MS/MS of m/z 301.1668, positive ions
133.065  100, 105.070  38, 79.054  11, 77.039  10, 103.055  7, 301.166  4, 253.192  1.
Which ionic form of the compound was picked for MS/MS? [M+H]+. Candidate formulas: C16H20N4O2 (+3.0 ppm), C15H25ClN2O2 (-3.1 ppm), C13H26F2O3S (+8.2 ppm), C13H24N4O2S (-8.2 ppm); 25 CHNOPSFCl formulas within 10 ppm. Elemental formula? C16H20N4O2. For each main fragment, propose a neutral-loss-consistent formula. 133.065 C9H9O+, 105.070 C8H9+, 103.055 C8H7+, 77.039 C6H5+. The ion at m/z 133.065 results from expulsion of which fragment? C7H12N4O. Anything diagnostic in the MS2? 77.039 = phenyl. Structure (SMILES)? Cc1ccc(C(=O)N2CCC(c3nnc(N)o3)CC2)c(C)c1. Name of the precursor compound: 5-[1-(2,4-dimethylbenzoyl)piperidin-4-yl]-1,3,4-oxadiazol-2-amine. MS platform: Bruker timsTOF Pro 2. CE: stepped 20/40/60 eV. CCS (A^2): 172.8.
